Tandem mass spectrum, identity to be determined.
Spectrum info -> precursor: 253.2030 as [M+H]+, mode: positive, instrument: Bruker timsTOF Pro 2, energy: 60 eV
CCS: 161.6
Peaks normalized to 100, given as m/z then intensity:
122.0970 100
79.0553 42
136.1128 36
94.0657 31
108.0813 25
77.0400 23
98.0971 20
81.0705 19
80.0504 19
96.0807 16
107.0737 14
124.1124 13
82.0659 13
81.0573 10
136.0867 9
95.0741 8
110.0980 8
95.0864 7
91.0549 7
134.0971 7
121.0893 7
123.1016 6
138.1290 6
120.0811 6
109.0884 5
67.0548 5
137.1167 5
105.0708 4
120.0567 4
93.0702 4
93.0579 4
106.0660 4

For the [M+H]+ case the neutral comes to 253.2030 - 1.0073 = 252.1957 Da.
Against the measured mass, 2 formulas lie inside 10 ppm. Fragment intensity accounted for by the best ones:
C10H25FN4O2 -1.7 ppm, 23%
C13H24N4O +2.8 ppm, 97%
C13H24N4O explains the most fragment signal, so it is taken as the formula (+2.8 ppm, 4 rings plus double bonds).
Interpreting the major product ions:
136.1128 C9H14N+, loss of C4H11N3O
122.0970 C8H12N+, loss of C5H13N3O
108.0813 C7H10N+, loss of C6H15N3O
94.0657 C6H8N+, loss of C7H17N3O
79.0553 C6H7+, loss of C7H18N4O
Bond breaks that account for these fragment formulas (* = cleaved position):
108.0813 *CC1CCN(C*)CC1
Best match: C1CN(CC(C)(O)CC)CCC1Cn1cncn1 [C13H24N4O]
